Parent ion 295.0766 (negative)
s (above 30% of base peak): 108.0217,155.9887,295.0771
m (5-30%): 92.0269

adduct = [M-H]-
neutral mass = 296.0831
formula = C13H16N2O4S
fragments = 155.9887 C6H4O3S-, 92.0269 C6H4O-
groups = sulfone, phenol, benzene ring
smiles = CC(C)c1noc(C(C)S(=O)(=O)c2ccc(O)cc2)n1
instrument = Bruker timsTOF Pro 2
collision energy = 20 eV
ccs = 165.7
